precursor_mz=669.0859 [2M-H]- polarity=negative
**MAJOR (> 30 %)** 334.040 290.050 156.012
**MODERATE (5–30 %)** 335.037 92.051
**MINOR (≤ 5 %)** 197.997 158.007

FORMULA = C15H13NO6S
PRECURSOR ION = C30H25N2O12S2-
GROUPS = carboxylic acid, aniline nitrogen, sulfonamide, benzene ring
SMILES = O=C(O)c1cc(S(=O)(=O)Nc2ccccc2)cc2c1OCCO2
INSTRUMENT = Bruker timsTOF Pro 2
COLLISION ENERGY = stepped 20/40/60 eV
CCS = 232.3
